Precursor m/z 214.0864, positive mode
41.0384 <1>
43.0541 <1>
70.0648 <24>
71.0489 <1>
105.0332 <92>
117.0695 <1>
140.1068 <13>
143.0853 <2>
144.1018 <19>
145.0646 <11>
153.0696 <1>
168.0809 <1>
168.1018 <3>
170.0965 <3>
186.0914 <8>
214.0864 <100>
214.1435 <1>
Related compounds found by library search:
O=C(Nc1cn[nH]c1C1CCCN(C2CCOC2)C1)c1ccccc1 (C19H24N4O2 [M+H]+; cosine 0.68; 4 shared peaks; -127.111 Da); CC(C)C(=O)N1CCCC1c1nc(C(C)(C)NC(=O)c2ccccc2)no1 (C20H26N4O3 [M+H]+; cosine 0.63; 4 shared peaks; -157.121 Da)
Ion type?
[M+H-H2O]+
Which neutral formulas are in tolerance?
C13H13NO3 (+0.6 ppm), C6H13N7OS (-2.3 ppm), C8H16F3NOS (-3.4 ppm), C8H14ClN5O (+4.3 ppm); 7 CHNOPSFCl formulas within 5 ppm
Which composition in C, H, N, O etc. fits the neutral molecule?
C13H13NO3
Precursor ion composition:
C13H12NO2+
Which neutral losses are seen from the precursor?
CO (carbon monoxide) to 186.0914
Annotated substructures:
carboxylic acid; amide; benzene ring; pyrrolidine
SMILES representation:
O=C(c1ccccc1)N1CC2CC1(C(=O)O)C2
Which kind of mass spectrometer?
Orbitrap ID-X
CE:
20% (normalized)
